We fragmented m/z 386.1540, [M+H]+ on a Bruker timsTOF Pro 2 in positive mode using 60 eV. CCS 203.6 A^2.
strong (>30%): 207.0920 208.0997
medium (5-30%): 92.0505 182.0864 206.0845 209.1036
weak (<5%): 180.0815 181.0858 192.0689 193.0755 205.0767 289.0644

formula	C20H23N3O3S
smiles	Cc1ccn2cc(-c3cccc(S(=O)(=O)N4CC(C)OC(C)C4)c3)nc2c1
